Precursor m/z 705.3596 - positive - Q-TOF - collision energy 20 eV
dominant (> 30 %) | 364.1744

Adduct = [2M+Na]+
Formula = C18H23N5O2
Fragments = 364.1744 C18H23N5NaO2+
